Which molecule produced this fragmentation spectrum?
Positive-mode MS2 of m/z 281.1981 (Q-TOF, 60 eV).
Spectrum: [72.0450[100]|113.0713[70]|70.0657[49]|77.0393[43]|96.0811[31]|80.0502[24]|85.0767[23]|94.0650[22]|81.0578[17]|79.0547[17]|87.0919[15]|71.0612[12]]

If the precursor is [M+H]+, then M = 281.1981 - 1.0073 = 280.1908 Da.
Formula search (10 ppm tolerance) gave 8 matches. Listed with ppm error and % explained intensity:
C11H25FN4O3 -0.9 ppm, 51%
C12H29N2O3P -2.7 ppm, 51%
C14H24N4O2 +3.2 ppm, 100%
C11H28N4O2S -8.8 ppm, 47%
C9H22F2N8 -9.7 ppm, 52%
Fragment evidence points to C14H24N4O2; deviation +3.2 ppm, 5 rings plus double bonds.
Here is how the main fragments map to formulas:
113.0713 C5H9N2O+, loss of C9H16N2O
96.0811 C6H10N+, loss of C8H15N3O2
94.0650 C6H8N+, loss of C8H17N3O2
85.0767 C4H9N2+, loss of C10H16N2O2
81.0578 C5H7N+, loss of C9H18N3O2
80.0502 C5H6N+, loss of C9H19N3O2
77.0393 C6H5+, loss of C8H20N4O2
72.0450 C3H6NO+, loss of C11H19N3O
70.0657 C4H8N+, loss of C10H17N3O2; pyrrolinium (proline/pyrrolidine immonium)
Assign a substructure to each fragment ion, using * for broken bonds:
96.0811 *C1CC12CCNC2
94.0650 *C1CC12CCNC2
85.0767 *N1CCN(*)CC1
81.0578 *CC1(*)CCNC1
What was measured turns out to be CN(C)C(=O)N1CCN(C(=O)C2CC23CCNC3)CC1, i.e. C14H24N4O2.
